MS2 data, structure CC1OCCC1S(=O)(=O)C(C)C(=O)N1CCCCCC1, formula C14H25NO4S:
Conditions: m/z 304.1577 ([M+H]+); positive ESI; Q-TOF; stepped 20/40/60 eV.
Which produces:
+++, above 30% of base peak: 304.1583 [C14H26NO4S+]; 156.1387 [C9H18NO+]
++, 5-30%: 220.1010 [C9H18NO3S+]; 155.1309 [C9H17NO+]; 154.1231 [C9H16NO+]; 140.1076 [C8H14NO+]; 126.0918 [C7H12NO+]; 98.0968 [C6H12N+]; 84.0813 [C5H10N+]
+, below 5%: 286.1476 [C14H24NO3S+]; 202.0906 [C9H16NO2S+]; 147.0117 [C5H7O3S+]; 138.1281 [C9H16N+]; 100.1124 [C6H14N+]; 85.0650 [C5H9O+]
